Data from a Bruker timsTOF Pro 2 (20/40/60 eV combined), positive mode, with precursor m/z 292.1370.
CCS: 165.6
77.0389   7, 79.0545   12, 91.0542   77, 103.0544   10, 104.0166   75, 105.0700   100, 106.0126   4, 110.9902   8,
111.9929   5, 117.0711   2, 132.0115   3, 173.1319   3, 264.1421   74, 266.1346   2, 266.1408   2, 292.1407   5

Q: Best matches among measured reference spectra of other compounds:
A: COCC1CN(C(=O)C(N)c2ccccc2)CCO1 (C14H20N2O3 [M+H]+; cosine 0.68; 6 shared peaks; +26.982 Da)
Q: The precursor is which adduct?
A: [M+H-NH3]+
Q: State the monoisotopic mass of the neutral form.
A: 308.1558
Q: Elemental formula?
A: C16H24N2O2S
Q: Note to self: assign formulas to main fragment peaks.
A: 264.1421 C15H22NOS+; 105.0700 C8H9+; 104.0166 C3H6NOS+; 91.0542 C7H7+; 79.0545 C6H7+
Q: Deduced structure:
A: C(=O)(CSCC(N)=O)NC(Cc1ccccc1)C(C)(C)C
